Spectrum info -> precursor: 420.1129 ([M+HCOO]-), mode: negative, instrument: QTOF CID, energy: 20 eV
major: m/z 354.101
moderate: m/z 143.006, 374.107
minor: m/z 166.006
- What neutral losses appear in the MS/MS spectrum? CH2O2 (formic acid from the adduct) to 374.107
- Elemental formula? C19H19ClFN3O2
- Predicted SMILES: O=C(Cc1c(F)cccc1Cl)NC1CCN(C(=O)c2ccncc2)CC1
